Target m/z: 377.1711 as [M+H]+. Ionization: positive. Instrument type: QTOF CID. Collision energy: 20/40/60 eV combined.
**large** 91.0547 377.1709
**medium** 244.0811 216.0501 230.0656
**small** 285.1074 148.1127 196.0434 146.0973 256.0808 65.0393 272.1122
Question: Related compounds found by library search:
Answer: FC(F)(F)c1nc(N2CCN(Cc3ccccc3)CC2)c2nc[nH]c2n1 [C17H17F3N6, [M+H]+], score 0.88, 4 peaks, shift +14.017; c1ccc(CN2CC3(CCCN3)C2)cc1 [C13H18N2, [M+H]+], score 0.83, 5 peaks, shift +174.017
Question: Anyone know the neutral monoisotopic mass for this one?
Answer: 376.1623
Question: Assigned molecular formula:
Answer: C18H19F3N6
Question: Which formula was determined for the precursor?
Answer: C18H20F3N6+
Question: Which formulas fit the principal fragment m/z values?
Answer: 285.1074 C11H12F3N6+, 244.0811 C9H9F3N5+, 230.0656 C8H7F3N5+, 216.0501 C7H5F3N5+, 91.0547 C7H7+
Question: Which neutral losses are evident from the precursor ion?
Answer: C7H8 (toluene) to 285.1074
Question: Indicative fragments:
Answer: 91.0547 = benzyl/tropylium
Question: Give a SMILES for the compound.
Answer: c12nc[nH]c1nc(C(F)(F)F)nc2N1CCCN(Cc2ccccc2)CC1
